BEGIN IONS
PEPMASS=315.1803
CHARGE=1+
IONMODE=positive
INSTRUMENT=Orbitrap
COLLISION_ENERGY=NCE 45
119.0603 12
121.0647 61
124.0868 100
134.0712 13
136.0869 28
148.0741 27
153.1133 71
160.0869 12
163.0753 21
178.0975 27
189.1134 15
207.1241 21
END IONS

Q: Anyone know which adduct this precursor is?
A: [M+H]+
Q: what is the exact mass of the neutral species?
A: 314.1743
Q: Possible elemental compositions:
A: C16H26O6 (+0.3 ppm), C10H19FN10O (+0.9 ppm), C12H23ClN8 (-1.3 ppm), C17H22N4O2 (-4.0 ppm), C8H24FN8O2P (-4.3 ppm); 18 CHNOPSFCl formulas within 5 ppm
Q: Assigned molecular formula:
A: C17H22N4O2
Q: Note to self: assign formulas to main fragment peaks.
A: 207.1241 C10H15N4O+, 178.0975 C9H12N3O+, 163.0753 C10H11O2+, 153.1133 C7H13N4+, 148.0741 C7H8N4+, 136.0869 C7H10N3+, 124.0868 C6H10N3+, 121.0647 C8H9O+
Q: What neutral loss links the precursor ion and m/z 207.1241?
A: C7H8O
Q: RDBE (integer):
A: 9
Q: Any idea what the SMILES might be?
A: Cc1cccc(OCCC(=O)Nc2cn[nH]c2C2CCNC2)c1
